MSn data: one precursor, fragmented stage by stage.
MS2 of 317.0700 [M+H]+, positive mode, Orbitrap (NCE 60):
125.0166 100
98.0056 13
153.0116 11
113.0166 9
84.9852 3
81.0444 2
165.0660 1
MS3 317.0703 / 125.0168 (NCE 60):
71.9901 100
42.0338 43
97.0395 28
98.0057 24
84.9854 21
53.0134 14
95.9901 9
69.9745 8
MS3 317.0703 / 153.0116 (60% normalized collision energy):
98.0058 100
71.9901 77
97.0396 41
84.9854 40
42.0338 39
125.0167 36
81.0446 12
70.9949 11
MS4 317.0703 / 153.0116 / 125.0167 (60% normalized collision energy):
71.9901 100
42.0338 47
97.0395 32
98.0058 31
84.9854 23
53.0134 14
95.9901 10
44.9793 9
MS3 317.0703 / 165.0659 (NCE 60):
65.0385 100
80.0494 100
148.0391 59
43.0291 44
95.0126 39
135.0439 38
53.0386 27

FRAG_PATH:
C14H13N4O3S+, minus C9H8N2O3 gives C5H5N2S+
C14H13N4O3S+, minus C8H8N2O2 gives C6H5N2OS+, minus CO gives C5H5N2S+
C14H13N4O3S+, minus C6H4N2OS gives C8H9N2O2+
FORMULA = C14H12N4O3S
SMILES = O=C(CSc1ncccn1)NN=Cc1ccc2c(c1)OCO2
